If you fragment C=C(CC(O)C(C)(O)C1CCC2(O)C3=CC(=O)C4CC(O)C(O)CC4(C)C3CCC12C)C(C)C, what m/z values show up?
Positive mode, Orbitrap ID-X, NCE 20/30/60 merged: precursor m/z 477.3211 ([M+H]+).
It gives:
>30%: 55.054 [C4H7+],83.085 [C6H11+],93.069 [C7H9+],95.085 [C7H11+],105.069 [C8H9+],107.085 [C8H11+],111.080 [C7H11O+],121.101 [C9H13+],131.085 [C10H11+],145.101 [C11H13+],173.096 [C12H13O+],179.143 [C12H19O+],219.138 [C14H19O2+],311.201 [C21H27O2+],329.211 [C21H29O3+],357.205 [C22H29O4+],371.221 [C23H31O4+],441.299 [C28H41O4+],459.310 [C28H43O5+],477.321 [C28H45O6+]
